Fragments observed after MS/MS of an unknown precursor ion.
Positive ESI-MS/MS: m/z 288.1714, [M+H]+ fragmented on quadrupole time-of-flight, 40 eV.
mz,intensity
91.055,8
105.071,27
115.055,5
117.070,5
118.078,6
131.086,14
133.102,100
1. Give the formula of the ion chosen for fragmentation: C16H22N3O2+
2. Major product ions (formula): 133.102 C10H13+, 131.086 C10H11+, 105.071 C8H9+
3. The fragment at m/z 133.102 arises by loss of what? C6H9N3O2
4. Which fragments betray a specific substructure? 91.055 = benzyl/tropylium
5. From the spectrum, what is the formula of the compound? C16H21N3O2
6. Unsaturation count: 8
7. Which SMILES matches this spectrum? Cc1cc(C)cc(C(C)NC(=O)Nc2c(C)noc2C)c1
